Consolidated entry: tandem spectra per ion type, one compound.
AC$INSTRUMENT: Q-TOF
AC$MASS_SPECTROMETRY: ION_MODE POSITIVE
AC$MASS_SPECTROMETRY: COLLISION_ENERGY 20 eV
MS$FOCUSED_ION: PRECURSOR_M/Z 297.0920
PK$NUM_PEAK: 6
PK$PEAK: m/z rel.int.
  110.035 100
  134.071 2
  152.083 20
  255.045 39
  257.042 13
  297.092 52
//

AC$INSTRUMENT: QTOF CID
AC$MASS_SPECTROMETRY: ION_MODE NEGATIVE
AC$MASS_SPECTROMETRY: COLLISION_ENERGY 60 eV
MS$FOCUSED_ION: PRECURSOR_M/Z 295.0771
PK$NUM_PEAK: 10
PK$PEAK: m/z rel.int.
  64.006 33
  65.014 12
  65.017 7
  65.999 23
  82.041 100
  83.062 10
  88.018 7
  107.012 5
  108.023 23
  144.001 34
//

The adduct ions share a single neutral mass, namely 296.0847 from 297.0920 as [M+H]+, 296.0844 from 295.0771 as [M-H]-.
Formula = C13H14ClFN4O
Fragments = from the [M-H]- precursor, 144.001 C6H4ClFN-, 88.018 C6H2N-, 82.041 C3H4N3-, 65.014 C3HN2-, 64.006 C3N2-
Smiles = n1(C(C)C)ncc(C(=O)Nc2ccc(F)c(Cl)c2)c1N
